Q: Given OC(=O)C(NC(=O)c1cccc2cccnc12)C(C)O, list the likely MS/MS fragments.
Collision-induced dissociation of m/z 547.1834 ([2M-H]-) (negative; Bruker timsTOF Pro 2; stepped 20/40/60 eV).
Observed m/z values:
{"x": [100.004,128.050,142.066,185.072,211.088,229.062,273.088],
 "rel_int": [3,22,3,18,36,17,100]}
